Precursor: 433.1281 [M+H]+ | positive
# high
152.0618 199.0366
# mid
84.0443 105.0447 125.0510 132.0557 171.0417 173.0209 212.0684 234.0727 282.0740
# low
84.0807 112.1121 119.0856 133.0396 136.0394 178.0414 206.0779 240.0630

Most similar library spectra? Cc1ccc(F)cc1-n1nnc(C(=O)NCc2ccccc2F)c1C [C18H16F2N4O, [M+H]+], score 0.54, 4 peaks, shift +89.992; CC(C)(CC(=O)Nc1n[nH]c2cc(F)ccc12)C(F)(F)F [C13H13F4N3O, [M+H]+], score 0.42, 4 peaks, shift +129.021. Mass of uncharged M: 432.1209. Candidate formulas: C25H20O7 (-0.2 ppm), C21H16F4N4O2 (-0.3 ppm), C16H22F2N6O2S2 (-1.3 ppm), C12H24F4N2O8S (+4.3 ppm), C15H21FN6O6S (-4.4 ppm); 131 CHNOPSFCl formulas within 5 ppm. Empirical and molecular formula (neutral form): C21H16F4N4O2. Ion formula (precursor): C21H17F4N4O2+. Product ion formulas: 199.0366 C10H6F3O+, 152.0618 C7H7FN3+, 84.0443 C4H6NO+. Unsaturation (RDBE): 14. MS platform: Orbitrap ID-X. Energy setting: 60% (normalized).
